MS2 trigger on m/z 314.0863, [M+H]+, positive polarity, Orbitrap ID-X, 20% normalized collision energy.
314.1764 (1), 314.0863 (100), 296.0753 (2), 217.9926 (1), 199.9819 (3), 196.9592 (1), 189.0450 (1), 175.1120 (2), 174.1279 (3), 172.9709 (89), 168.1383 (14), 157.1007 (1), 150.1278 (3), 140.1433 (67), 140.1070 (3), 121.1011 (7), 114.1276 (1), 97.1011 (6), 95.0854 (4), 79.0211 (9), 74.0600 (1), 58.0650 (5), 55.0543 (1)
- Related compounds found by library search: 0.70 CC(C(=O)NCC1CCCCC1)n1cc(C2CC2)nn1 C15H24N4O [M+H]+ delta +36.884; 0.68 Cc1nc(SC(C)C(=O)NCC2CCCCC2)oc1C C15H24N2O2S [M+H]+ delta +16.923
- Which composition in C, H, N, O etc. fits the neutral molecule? C13H20BrN3O
- Assign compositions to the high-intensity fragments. 172.9709 C5H6BrN2+; 168.1383 C10H18NO+; 140.1433 C9H18N+
- 2D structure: CC(C(=O)NCCC1CCCC1)n1cc(Br)cn1
